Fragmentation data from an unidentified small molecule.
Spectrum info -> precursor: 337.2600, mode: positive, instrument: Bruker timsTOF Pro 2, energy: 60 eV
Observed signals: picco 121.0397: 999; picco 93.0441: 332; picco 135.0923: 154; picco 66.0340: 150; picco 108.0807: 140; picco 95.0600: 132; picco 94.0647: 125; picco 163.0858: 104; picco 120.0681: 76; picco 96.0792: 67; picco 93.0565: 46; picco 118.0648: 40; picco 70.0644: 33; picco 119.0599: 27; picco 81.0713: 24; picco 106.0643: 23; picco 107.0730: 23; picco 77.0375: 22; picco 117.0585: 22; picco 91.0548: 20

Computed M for [M+H]+: 337.2600 - 1.0073 = 336.2527
Mass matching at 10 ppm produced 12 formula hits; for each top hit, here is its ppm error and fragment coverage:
C18H32N4O2 +0.6 ppm, 97%
C15H33FN4O3 -2.8 ppm, 12%
C13H33ClN8 +3.1 ppm, 40%
C11H29FN10O +5.2 ppm, 16%
C14H28N10 +8.6 ppm, 58%
Fragment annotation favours C18H32N4O2, with a +0.6 ppm error and RDBE of 5.
Diagnostic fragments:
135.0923 C8H11N2+, loss of C10H22N2O2
121.0397 C6H5N2O+, loss of C12H28N2O
108.0807 C7H10N+, loss of C11H23N3O2
95.0600 C5H7N2+, loss of C13H26N2O2
94.0647 C6H8N+, loss of C12H25N3O2
93.0441 C5H5N2+, loss of C13H28N2O2
66.0340 C4H4N+, loss of C14H29N3O2
Substructures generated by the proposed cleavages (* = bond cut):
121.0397 *COC(*)c1cnn(C)c1
95.0600 *C(*)c1cnn(C)c1
93.0441 *C(*)c1cnn(C)c1
Identified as Cn1cc(C2OCCCC2CNCCN2CCOCC2(C)C)cn1 (molecular formula C18H32N4O2).
